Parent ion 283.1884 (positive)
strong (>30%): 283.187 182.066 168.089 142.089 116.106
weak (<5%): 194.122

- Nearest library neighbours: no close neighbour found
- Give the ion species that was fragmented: [M+H]+
- Which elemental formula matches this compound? C12H22N6O2
- Exercise: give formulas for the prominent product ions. 182.066 C6H8N5O2+; 168.089 C6H10N5O+; 116.106 C6H14NO+
- What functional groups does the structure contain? alcohol; urea; piperidine
- Resolved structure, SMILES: CC1CCC(O)CN1C(=O)NCc1nnc(N(C)C)[nH]1
- Which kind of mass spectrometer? Bruker timsTOF Pro 2
- CE: 20 eV
- Collision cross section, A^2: 224.1
